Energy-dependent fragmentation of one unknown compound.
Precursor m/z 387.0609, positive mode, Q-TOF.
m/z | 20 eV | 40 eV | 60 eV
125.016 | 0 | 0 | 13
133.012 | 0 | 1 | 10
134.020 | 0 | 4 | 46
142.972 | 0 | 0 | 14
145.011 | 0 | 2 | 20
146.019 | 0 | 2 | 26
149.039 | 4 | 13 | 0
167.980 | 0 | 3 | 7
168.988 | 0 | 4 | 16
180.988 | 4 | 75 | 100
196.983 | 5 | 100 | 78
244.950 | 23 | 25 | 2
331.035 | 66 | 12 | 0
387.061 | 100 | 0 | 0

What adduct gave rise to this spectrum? [M+H]+. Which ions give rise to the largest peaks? 331.035 C13H16ClN2O2S2+; 244.950 C9H6ClO2S2+; 168.988 C8H6ClS+; 146.019 C9H6S+; 145.011 C9H5S+; 125.016 C7H6Cl+. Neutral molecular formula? C16H19ClN2O3S2. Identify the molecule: 5-chloro-2-methyl-N-(1-propanoylpyrrolidin-3-yl)-1-benzothiophene-3-sulfonamide. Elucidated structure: CCC(=O)N1CCC(NS(=O)(=O)c2c(C)sc3ccc(Cl)cc23)C1.
